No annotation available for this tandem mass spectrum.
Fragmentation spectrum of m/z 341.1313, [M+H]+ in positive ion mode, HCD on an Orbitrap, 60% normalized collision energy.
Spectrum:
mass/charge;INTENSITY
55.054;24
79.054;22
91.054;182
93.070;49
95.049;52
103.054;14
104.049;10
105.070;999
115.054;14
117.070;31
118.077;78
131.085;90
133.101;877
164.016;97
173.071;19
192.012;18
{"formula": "C19H20N2O2S", "name": "2-(1,3-benzoxazol-2-ylsulfanyl)-N-(4-isopropylbenzyl)acetamide", "smiles": "CC(C)c1ccc(CNC(=O)CSc2nc3ccccc3o2)cc1"}
